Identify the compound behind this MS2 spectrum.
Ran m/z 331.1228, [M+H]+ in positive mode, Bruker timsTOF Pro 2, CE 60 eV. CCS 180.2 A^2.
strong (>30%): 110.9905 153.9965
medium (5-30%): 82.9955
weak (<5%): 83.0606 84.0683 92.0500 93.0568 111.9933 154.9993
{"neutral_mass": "330.1150", "precursor_ion": "C16H19N4O2S+", "fragments": "153.9965 C6H4NO2S+, 110.9905 C5H3OS+, 82.9955 C4H3S+", "formula": "C16H18N4O2S", "rdbe": "10", "groups": "amide; tertiary amine; pyridine; piperazine; thiophene", "smiles": "NC(=O)c1ccc(C(=O)N2CCN(Cc3ccccn3)CC2)s1", "name": "5-{4-[(pyridin-2-yl)methyl]piperazine-1-carbonyl}thiophene-2-carboxamide"}
